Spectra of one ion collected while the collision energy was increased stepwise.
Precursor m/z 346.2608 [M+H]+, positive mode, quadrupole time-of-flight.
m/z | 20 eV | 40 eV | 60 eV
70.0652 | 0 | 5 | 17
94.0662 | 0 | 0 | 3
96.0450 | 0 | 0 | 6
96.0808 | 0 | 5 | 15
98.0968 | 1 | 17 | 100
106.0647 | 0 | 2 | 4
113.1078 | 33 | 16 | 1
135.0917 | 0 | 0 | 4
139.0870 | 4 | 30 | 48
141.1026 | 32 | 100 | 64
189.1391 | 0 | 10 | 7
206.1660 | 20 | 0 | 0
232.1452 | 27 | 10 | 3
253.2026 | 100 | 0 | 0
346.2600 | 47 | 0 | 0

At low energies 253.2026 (C13H25N4O+) dominates the spectrum; 98.0968 (C6H12N+) does so at high energies.
1. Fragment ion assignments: 253.2026 C13H25N4O+; 232.1452 C13H18N3O+; 206.1660 C12H20N3+; 189.1391 C12H17N2+; 141.1026 C7H13N2O+; 139.0870 C7H11N2O+; 113.1078 C6H13N2+; 98.0968 C6H12N+
2. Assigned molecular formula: C19H31N5O
3. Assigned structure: CN1CCC(NC(=O)NC2CCN(CCc3ccncc3)CC2)CC1
